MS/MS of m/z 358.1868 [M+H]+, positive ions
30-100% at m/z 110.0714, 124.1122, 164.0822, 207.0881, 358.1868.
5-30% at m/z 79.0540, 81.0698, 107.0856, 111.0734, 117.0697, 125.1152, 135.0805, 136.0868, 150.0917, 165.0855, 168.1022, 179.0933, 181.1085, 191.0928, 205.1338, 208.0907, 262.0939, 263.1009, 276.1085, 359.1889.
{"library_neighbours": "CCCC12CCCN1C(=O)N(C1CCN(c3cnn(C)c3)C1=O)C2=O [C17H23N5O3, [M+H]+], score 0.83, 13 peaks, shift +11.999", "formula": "C18H23N5O3", "smiles": "Cn1cc(N2CCC(N3C(=O)C4CC5CCCCC5N4C3=O)C2=O)cn1", "instrument": "Bruker timsTOF Pro 2", "collision_energy": "40 eV", "ccs": "185.8"}
